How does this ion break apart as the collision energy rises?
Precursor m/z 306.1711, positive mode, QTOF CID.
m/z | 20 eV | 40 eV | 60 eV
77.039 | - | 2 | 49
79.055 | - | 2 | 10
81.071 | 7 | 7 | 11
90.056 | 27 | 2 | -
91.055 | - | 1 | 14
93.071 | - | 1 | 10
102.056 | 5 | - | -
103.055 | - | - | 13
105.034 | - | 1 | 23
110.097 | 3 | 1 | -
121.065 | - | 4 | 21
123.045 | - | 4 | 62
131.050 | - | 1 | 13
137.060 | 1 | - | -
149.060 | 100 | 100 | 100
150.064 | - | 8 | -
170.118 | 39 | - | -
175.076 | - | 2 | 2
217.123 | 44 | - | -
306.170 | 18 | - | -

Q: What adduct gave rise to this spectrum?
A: [M+H]+
Q: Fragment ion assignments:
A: 217.123 C14H17O2+, 170.118 C9H16NO2+, 149.060 C9H9O2+, 131.050 C9H7O+, 123.045 C7H7O2+, 121.065 C8H9O+, 105.034 C7H5O+, 103.055 C8H7+
Q: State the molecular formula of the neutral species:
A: C17H23NO4
Q: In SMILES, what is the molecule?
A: COCC(=O)NCC1(c2ccc3c(c2)OCCO3)CCCC1
